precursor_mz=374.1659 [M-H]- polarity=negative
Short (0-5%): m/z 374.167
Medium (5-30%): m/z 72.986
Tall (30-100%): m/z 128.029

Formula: C18H25N5O2S
Name: 1-[1-benzyl-4-(hydroxymethyl)piperidin-3-yl]-3-(5-ethyl-1,3,4-thiadiazol-2-yl)urea
Smiles: c1cccc(CN2CCC(CO)C(NC(=O)Nc3nnc(CC)s3)C2)c1
Instrument: Bruker timsTOF Pro 2
Collision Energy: stepped 20/40/60 eV
Ccs: 201.7
